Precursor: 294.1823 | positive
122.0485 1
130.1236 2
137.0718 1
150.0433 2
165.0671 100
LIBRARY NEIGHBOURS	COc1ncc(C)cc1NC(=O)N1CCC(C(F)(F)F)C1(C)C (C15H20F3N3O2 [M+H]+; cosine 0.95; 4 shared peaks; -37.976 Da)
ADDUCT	[M+H]+
FORMULA	C15H23N3O3
PRECURSOR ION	C15H24N3O3+
SMILES	CCN(CC1CCCO1)C(=O)Nc1cn(C)c(=O)cc1C
INSTRUMENT	Bruker timsTOF Pro 2
COLLISION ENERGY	40 eV
